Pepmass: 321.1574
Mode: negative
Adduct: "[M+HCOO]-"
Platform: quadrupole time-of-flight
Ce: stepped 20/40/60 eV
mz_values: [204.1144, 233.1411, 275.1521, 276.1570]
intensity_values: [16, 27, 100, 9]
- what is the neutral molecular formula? C14H20N4O2
- Parent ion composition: C15H21N4O4-
- Which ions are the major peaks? 275.1521 C14H19N4O2-; 233.1411 C12H17N4O-; 204.1144 C11H14N3O-
- Which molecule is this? 1-acetyl-N-(2-methyl-4,5,6,7-tetrahydro-2H-indazol-4-yl)azetidine-3-carboxamide
- SMILES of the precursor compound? n1c2c(cn1C)C(NC(=O)C1CN(C(C)=O)C1)CCC2
